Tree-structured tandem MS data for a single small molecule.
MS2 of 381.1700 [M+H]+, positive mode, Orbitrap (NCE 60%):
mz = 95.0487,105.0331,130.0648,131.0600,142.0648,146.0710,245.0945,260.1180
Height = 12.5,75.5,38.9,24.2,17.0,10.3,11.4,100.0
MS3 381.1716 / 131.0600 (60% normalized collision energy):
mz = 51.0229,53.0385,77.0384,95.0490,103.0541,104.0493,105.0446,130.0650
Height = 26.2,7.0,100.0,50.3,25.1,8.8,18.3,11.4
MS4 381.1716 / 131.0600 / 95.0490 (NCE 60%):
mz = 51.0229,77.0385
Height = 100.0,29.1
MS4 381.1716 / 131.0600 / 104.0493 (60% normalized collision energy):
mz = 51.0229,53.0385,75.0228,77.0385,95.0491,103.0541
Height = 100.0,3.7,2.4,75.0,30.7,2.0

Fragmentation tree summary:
C24H21N4O+, minus C16H14N2O gives C8H7N2+, minus CHN gives C7H6N+
FORMULA: C24H20N4O
SMILES: O=C(NC(Cc1c[nH]c2ccccc12)c1nc2ccccc2[nH]1)c1ccccc1
